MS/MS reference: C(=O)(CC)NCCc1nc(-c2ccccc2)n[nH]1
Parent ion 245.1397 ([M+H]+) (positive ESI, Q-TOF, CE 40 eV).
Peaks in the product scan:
Tall (> 30 %): 172.0877. Medium (5–30 %): 104.0504 119.0612 160.0878 189.1142. Short (≤ 5 %): 77.0389 91.0551 92.0502.
CCS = 155.7
